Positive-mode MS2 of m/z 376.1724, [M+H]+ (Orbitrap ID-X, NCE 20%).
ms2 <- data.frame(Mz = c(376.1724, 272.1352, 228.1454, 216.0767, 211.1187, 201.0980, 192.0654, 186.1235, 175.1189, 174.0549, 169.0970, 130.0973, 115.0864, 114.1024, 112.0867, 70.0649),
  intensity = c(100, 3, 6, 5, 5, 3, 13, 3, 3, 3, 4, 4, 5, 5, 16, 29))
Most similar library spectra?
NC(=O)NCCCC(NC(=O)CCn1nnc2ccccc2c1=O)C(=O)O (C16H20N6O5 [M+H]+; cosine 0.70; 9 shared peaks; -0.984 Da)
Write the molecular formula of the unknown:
C16H21N7O4
What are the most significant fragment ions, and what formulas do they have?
115.0864 C5H11N2O+; 112.0867 C5H10N3+; 70.0649 C4H8N+
Deduced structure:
NC(N)=NCCCC(NC(=O)CCn1nnc2ccccc2c1=O)C(=O)O
